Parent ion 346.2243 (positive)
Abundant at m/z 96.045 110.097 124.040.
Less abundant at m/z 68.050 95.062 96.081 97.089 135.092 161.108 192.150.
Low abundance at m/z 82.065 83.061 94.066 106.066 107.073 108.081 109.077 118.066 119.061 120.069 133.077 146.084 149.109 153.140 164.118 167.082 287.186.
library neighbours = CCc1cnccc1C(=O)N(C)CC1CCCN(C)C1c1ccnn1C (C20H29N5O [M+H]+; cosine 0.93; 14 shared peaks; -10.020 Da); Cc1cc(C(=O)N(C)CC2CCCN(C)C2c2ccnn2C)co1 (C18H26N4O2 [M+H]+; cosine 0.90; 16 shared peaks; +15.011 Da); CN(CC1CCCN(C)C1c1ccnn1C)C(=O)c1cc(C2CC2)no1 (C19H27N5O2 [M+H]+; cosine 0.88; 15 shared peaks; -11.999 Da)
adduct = [M+H]+
formula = C18H27N5O2
precursor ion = C18H28N5O2+
smiles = Cc1nc(C)c(C(=O)N(C)CC2CCCN(C)C2c2ccnn2C)o1
instrument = Bruker timsTOF Pro 2
collision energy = 40 eV
ccs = 185.9
